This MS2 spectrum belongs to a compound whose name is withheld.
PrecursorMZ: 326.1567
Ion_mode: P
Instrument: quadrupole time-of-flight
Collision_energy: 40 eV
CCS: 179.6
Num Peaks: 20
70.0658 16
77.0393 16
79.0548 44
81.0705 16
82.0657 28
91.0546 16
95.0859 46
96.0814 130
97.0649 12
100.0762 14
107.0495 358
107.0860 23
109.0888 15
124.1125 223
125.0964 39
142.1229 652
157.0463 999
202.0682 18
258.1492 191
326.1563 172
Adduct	[M+H]+
Formula	C17H21F2NO3
Groups	amide, benzene ring, pyrrolidine
Smiles	O=C(Cc1ccc(OC(F)F)cc1)N1CCC2(CCCOC2)C1
